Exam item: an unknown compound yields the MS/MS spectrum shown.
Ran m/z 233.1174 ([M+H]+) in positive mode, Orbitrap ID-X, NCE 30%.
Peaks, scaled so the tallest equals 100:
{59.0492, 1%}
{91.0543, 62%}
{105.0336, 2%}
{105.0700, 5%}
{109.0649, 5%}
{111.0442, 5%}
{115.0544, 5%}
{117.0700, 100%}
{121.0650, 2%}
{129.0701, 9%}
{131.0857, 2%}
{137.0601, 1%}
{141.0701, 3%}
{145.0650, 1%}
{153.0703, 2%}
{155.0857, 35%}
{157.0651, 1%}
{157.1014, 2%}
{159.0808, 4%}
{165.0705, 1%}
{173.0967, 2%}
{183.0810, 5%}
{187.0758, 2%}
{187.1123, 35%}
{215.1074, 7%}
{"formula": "C14H16O3", "groups": "lactone; methoxy; benzene ring", "smiles": "C1(=O)C=C(OC)CC(CCc2ccccc2)O1", "name": "Dihydrokavain", "main_family": "Piperaceae"}
